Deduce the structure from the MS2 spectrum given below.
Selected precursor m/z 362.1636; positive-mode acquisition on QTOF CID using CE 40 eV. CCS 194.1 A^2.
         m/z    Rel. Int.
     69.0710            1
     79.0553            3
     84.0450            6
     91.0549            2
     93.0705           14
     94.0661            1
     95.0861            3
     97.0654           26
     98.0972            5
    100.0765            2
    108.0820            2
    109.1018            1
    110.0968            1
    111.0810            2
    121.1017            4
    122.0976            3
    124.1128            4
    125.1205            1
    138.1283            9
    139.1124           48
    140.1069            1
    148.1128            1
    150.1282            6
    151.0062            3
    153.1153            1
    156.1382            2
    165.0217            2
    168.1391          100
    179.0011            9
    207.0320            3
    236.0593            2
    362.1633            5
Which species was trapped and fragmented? [M+H]+. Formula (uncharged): C19H24ClN3O2. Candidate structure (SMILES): CC1(C)CN(CCC(=O)Nc2ccc(C#N)c(Cl)c2)C1C1CCCO1.
